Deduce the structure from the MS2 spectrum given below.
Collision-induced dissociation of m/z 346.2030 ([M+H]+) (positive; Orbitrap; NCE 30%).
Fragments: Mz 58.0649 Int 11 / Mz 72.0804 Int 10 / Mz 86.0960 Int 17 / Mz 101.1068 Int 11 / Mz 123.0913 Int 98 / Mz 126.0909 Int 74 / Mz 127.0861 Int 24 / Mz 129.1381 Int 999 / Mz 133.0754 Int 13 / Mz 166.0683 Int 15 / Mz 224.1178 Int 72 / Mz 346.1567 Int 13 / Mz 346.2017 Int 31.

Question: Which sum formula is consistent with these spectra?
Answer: C18H24FN5O
Question: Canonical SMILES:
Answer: CCN1CCCN(C(=O)Nc2cnn(-c3ccccc3F)c2C)CC1
